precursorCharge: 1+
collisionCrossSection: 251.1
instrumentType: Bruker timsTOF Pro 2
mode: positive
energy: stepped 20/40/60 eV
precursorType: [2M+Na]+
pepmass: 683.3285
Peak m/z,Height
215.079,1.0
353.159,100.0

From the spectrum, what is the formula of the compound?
C17H22N4O3
Identify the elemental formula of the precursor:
C34H44N8NaO6+
What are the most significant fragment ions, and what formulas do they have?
353.159 C17H22N4NaO3+
